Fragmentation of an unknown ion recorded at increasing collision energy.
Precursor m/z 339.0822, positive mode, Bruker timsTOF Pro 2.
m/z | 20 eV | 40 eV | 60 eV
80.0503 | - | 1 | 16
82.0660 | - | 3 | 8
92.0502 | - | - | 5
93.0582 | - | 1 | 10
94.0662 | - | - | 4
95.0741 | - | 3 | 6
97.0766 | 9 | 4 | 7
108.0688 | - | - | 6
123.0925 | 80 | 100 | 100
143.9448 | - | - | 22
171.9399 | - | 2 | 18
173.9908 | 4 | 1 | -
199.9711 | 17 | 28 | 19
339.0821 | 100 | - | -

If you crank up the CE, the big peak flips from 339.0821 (C14H20BrN4O+) to 123.0925 (C7H11N2+).
adduct: [M+H]+
fragments: 199.9711 C7H7BrNO+, 171.9399 C5H3BrNO+, 143.9448 C4H3BrN+, 123.0925 C7H11N2+, 80.0503 C5H6N+
formula: C14H19BrN4O
name: 4-bromo-N-[1-(1,5-dimethyl-1H-pyrazol-4-yl)ethyl]-1-ethyl-1H-pyrrole-2-carboxamide
smiles: CCn1cc(Br)cc1C(=O)NC(C)c1cnn(C)c1C
